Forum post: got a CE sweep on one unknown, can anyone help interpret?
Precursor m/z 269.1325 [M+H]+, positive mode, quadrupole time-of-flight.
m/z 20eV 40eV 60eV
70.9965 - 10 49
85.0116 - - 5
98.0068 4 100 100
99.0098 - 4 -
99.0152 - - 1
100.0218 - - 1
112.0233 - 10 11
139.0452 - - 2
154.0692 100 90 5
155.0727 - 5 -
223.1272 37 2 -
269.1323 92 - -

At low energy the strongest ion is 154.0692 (C8H12NS+), but at high energy 98.0068 (C4H4NS+) outgrows it.
Formula: C13H20N2O2S
Smiles: C1CCC(C(=O)O)N1Cc1csc(C(C)(C)C)n1
